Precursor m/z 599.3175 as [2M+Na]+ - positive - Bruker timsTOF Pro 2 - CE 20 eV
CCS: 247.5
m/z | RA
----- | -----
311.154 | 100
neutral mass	288.1638
formula	C17H21FN2O
